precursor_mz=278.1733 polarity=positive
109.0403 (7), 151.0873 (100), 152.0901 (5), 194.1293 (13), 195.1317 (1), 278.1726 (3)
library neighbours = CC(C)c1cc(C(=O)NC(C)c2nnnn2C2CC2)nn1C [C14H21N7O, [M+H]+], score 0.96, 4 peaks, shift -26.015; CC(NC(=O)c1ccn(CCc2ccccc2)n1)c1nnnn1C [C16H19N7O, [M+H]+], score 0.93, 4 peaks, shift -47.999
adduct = [M+H]+
candidate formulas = C11H24ClN5O (-3.3 ppm), C12H19N7O (+3.3 ppm), C17H21F2N (+6.6 ppm), C7H19F4N7 (+8.0 ppm), C11H23N3O5 (+8.1 ppm); 12 CHNOPSFCl formulas within 10 ppm
formula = C12H19N7O
smiles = Cc1cc(C(=O)NC(C)c2nnnn2C)nn1C(C)C
name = 5-methyl-N-[1-(1-methyl-1H-1,2,3,4-tetrazol-5-yl)ethyl]-1-(propan-2-yl)-1H-pyrazole-3-carboxamide
instrument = Bruker timsTOF Pro 2
collision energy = 20 eV
ccs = 170.1
